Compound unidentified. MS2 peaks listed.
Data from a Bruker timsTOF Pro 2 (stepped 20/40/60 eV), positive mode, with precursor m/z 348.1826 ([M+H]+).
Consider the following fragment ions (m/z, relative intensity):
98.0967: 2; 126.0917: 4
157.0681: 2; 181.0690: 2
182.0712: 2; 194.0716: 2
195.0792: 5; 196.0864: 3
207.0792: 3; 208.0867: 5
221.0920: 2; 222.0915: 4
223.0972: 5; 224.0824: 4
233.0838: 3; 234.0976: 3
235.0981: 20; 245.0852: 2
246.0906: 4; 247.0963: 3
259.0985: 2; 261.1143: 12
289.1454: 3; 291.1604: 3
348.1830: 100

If [M+H]+ is correct, the neutral compound is 348.1826 - 1.0073 = 347.1753 Da.
10 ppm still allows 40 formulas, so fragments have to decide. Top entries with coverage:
C20H21N5O +2.1 ppm, 91%
C12H22F5N5O +2.5 ppm, 79%
C12H25N7O3S +3.9 ppm, 87%
Highest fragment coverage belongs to C20H21N5O, which deviates by +2.1 ppm and has RDBE 13.
Assign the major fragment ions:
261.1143 C16H13N4+, loss of C4H9NO
235.0981 C14H11N4+, loss of C6H11NO
223.0972 C13H11N4+, loss of C7H11NO
208.0867 C13H10N3+, loss of C7H12N2O
126.0917 C7H12NO+, loss of C13H10N4
Putative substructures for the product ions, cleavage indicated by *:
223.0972 *N(*)c1cc(C)c(C#N)c2nc3ccccc3n12
208.0867 *c1cc(C)c(C#N)c2nc3ccccc3n12
126.0917 *CCCC(C*)C(=O)NC
Identified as CNC(=O)C1CCCN(c2cc(C)c(C#N)c3nc4ccccc4n23)C1 (molecular formula C20H21N5O).
